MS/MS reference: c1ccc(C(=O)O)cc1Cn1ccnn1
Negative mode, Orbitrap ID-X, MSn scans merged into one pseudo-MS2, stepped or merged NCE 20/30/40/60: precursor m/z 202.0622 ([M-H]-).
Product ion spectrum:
s (above 30% of base peak): 68.0251 / 158.0716 | m (5-30%): 130.0657 / 202.0612 | w (below 5%): 41.0144
